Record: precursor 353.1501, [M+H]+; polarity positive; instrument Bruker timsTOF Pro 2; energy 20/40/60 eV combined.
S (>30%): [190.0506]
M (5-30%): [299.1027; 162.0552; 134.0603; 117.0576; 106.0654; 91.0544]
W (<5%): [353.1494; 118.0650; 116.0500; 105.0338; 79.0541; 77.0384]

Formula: C20H20N2O4
Groups: amide, carbamate, benzene ring
Smiles: O=C(Nc1ccccc1OCC1CC1)c1cccc(N2CCOC2=O)c1
Name: N-[2-(cyclopropylmethoxy)phenyl]-3-(2-oxo-1,3-oxazolidin-3-yl)benzamide
